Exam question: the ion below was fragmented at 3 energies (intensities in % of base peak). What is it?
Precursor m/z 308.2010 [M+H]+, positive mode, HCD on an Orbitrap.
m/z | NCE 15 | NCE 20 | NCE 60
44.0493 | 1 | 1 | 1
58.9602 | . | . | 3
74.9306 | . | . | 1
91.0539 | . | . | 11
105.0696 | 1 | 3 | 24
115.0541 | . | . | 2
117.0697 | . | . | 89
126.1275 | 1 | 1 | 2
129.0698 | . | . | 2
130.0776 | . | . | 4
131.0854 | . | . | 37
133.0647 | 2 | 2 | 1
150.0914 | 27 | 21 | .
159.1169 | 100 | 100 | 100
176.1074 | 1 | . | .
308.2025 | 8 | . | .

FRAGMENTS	159.1169 C12H15+; 150.0914 C9H12NO+; 131.0854 C10H11+; 117.0697 C9H9+; 105.0696 C8H9+; 91.0539 C7H7+
FORMULA	C21H25NO
SMILES	c1ccccc1CCC(=O)NC(C)c1ccc2c(c1)CCCC2
